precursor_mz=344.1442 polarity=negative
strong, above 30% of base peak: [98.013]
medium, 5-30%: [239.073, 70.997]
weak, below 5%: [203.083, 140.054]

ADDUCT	[M-H]-
NEUTRAL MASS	345.1511
FORMULA	C18H23N3O2S
SMILES	CCCc1nc(C)c(C(=O)NC(C(N)=O)C(C)c2ccccc2)s1
INSTRUMENT	Bruker timsTOF Pro 2
COLLISION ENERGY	40 eV
CCS	188.4
